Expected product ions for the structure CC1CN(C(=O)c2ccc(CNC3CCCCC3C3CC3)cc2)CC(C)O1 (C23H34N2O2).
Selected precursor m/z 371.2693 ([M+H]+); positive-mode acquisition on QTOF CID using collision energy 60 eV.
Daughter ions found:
mass:
77.039,79.055,81.071,86.061,89.039,90.047,91.055,103.055,105.034,105.071,106.066,112.076,114.092,116.050,118.042,118.066,130.066,134.061,146.097,204.139
Relative:
0.06,0.18,0.32,0.03,0.11,0.21,1.00,0.03,0.07,0.10,0.06,0.02,0.05,0.03,0.26,0.04,0.04,0.25,0.07,0.24
assignment:
C6H5+,C6H7+,C6H9+,C4H8NO+,C7H5+,C7H6+,C7H7+,C8H7+,C7H5O+,C8H9+,C7H8N+,C6H10NO+,C6H12NO+,C8H6N+,C8H6O+,C8H8N+,C9H8N+,C8H8NO+,C10H12N+,C13H18NO+
